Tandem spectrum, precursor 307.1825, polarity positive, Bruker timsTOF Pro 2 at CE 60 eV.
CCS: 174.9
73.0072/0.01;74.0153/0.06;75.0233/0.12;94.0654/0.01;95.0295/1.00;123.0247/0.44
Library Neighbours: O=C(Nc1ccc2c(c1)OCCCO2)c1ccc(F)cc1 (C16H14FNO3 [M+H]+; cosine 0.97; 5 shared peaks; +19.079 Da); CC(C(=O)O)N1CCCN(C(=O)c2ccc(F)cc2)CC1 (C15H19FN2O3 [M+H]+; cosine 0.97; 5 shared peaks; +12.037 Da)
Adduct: [M+H]+
Candidate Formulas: C15H28FO3P (-2.6 ppm), C17H23FN2O2 (+2.8 ppm), C15H31O2PS (-9.8 ppm); 19 CHNOPSFCl formulas within 10 ppm
Formula: C17H23FN2O2
Precursor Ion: C17H24FN2O2+
Fragments: 123.0247 C7H4FO+, 95.0295 C6H4F+, 75.0233 C6H3+
Rdbe: 7
Smiles: CC(C)CNC(=O)C1CCN(C(=O)c2cccc(F)c2)CC1
